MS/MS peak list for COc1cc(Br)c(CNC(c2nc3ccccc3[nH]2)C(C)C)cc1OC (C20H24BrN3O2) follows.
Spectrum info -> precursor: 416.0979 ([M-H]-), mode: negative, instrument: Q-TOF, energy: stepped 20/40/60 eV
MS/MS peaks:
{78.9187, 1.000} <Br->
{108.0440, 0.254}
{130.0509, 0.460} <C8H6N2->
{142.0508, 0.134} <C9H6N2->
{353.0898, 0.084}
Ion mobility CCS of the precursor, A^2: 196.0
